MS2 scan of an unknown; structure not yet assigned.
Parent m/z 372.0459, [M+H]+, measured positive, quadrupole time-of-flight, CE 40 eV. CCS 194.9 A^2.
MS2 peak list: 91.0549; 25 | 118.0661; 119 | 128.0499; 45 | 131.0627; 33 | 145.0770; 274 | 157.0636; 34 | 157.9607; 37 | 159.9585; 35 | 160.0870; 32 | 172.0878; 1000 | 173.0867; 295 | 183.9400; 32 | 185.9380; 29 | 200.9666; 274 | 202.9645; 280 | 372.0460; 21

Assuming [M+H]+, subtracting the adduct gives 372.0459 - 1.0073 = 371.0386 Da for the neutral.
Allowing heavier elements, C16H14BrN5O fits at +1.2 ppm (RDBE 12).
Observed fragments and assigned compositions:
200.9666 C6H6BrN2O+, loss of C10H9N3
172.0878 C10H10N3+, loss of C6H5BrN2O
157.9607 C5H5BrN+, loss of C11H10N4O
128.0499 C9H6N+, loss of C7H9BrN4O
118.0661 C8H8N+, loss of C8H7BrN4O
Possible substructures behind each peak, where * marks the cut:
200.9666 *NC(=O)c1cncc(Br)c1
172.0878 *C(C)c1ccc(-n2cncn2)cc1
157.9607 *c1cncc(Br)c1
118.0661 *NC(C)c1ccc(*)cc1
Assigned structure CC(NC(=O)c1cncc(Br)c1)c1ccc(-n2cncn2)cc1; molecular formula C16H14BrN5O.
